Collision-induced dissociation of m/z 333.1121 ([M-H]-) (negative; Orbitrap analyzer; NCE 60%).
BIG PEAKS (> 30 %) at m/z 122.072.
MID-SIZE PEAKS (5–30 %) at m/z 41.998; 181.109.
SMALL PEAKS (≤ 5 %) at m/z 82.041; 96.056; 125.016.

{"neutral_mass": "334.1197", "formula": "C16H19ClN4O2", "precursor_ion": "C16H18ClN4O2-", "smiles": "c1ccc(Cl)c(CC(=O)NCC2CCC(c3n[nH]c(C)n3)O2)c1"}
